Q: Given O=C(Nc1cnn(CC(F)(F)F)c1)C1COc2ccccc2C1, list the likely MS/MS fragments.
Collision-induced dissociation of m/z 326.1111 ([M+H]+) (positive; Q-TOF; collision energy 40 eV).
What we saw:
79.054 8 C6H7+
103.054 8 C8H7+
105.070 100 C8H9+
107.049 11 C7H7O+
110.021 8
133.065 83 C9H9O+
164.043 11 C5H5F3N3+
166.059 19 C5H7F3N3+
177.035 9
178.059 14 C6H7F3N3+
192.039 6 C6H5F3N3O+
220.070 11 C8H9F3N3O+
CCS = 173.5
